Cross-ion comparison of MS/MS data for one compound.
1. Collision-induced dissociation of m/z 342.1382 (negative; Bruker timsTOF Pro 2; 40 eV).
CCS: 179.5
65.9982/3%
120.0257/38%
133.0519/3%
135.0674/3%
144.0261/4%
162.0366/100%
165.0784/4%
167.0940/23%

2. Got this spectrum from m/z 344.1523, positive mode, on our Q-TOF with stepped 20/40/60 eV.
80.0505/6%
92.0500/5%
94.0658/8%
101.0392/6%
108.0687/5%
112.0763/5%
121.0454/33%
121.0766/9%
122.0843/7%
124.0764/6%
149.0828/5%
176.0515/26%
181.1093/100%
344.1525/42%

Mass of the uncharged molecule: 343.1455 from 342.1382 as [M-H]-; 343.1450 from 344.1523 as [M+H]+.
FORMULA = C17H18FN5O2
FRAGMENTS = from the [M-H]- precursor, 167.0940 C7H11N4O-, 165.0784 C7H9N4O-, 162.0366 C9H5FNO-, 144.0261 C9H3FN-, 65.9982 C3NO-
SMILES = COC1CN(Cc2ncc(-c3cccc(F)c3)o2)CC1c1c[nH]nn1
